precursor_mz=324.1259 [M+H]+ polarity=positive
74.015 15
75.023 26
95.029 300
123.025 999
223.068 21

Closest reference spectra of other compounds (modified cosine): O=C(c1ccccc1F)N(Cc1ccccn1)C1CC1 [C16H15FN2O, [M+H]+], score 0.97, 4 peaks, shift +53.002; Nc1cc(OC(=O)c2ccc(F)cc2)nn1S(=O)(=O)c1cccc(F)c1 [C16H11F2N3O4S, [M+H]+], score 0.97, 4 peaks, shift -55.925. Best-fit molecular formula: C17H14FN5O. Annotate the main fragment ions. 123.025 C7H4FO+, 95.029 C6H4F+. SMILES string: O=C(Nc1ccccc1-c1nnnn1C1CC1)c1ccc(F)cc1. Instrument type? Bruker timsTOF Pro 2. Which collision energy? 40 eV. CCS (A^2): 173.1.
